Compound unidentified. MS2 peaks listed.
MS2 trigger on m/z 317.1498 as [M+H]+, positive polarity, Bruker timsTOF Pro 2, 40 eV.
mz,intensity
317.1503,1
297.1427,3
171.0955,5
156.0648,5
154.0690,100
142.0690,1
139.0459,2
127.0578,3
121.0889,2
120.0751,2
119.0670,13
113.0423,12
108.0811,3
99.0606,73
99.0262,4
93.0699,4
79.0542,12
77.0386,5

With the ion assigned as [M+H]+, the free molecule has mass 317.1498 - 1.0073 = 316.1425.
48 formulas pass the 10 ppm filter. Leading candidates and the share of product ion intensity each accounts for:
C15H22F2N2OS +1.4 ppm, 100%
C18H21FN2S +5.0 ppm, 92%
C10H17FN8O3 +5.6 ppm, 94%
C15H25FN2S2 -5.7 ppm, 92%
C8H19F3N8S +6.2 ppm, 98%
Fragments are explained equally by C15H22F2N2OS and C8H19F3N8S; identified formula C15H22F2N2OS (+1.4 ppm, RDBE 5).
Peak-by-peak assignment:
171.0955 C8H15N2S+, loss of C7H8F2O
154.0690 C8H12NS+, loss of C7H11F2NO
119.0670 C6H9F2+, loss of C9H14N2OS
108.0811 C7H10N+, loss of C8H13F2NOS
99.0606 C6H8F+, loss of C9H15FN2OS
79.0542 C6H7+, loss of C9H16F2N2OS
77.0386 C6H5+, loss of C9H18F2N2OS
Structural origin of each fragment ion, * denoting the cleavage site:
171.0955 *NCc1nc(C(C)(C)C)cs1
154.0690 *Cc1nc(C(C)(C)C)cs1
119.0670 *C1CCC(F)(F)CC1
Assigned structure CC(C)(C)c1csc(CNC(=O)C2CCC(F)(F)CC2)n1; molecular formula C15H22F2N2OS.
